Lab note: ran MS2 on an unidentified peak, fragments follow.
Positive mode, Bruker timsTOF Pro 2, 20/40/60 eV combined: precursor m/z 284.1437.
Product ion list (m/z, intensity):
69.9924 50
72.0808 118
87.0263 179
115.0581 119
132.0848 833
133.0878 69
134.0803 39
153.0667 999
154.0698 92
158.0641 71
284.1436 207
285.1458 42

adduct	[M+H]+
precursor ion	C13H22N3O2S+
formula	C13H21N3O2S
rdbe	5
groups	urea; thioether
smiles	CC(C)c1cc(NC(=O)N2CCSC(C)(C)C2)no1
